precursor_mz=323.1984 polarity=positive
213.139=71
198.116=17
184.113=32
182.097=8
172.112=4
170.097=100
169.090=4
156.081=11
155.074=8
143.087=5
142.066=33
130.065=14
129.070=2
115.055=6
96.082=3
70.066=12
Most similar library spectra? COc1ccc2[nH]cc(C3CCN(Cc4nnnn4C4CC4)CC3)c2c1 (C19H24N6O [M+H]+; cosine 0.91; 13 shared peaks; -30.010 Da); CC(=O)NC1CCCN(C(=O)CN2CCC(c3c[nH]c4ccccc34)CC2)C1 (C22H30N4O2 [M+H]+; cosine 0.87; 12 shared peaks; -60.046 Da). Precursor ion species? [M+H]+. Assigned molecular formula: C18H22N6. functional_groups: tertiary amine, benzene ring, indole, piperidine. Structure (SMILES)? c1[nH]c2ccccc2c1C1CCN(Cc2nnnn2C2CC2)CC1. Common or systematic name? 3-{1-[(1-cyclopropyl-1H-1,2,3,4-tetrazol-5-yl)methyl]piperidin-4-yl}-1H-indole. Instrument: Bruker timsTOF Pro 2. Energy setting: 40 eV. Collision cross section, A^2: 186.6.
